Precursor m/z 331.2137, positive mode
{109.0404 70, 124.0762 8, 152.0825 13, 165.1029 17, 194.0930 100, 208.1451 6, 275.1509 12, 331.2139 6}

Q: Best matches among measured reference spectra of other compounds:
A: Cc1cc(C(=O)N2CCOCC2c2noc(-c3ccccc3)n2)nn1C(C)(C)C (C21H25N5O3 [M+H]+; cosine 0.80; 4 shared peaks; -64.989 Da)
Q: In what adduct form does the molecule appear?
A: [M+H]+
Q: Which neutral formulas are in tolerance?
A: C13H29F3N4S (-0.2 ppm), C18H26N4O2 (+2.6 ppm), C15H27F5N2 (-9.1 ppm); 20 CHNOPSFCl formulas within 10 ppm
Q: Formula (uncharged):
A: C18H26N4O2
Q: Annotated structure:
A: Cc1c(C(=O)N2CCOCC2c2cccn2C)cnn1C(C)(C)C
Q: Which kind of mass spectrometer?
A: Bruker timsTOF Pro 2
Q: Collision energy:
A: 20 eV
Q: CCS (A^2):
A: 180.3
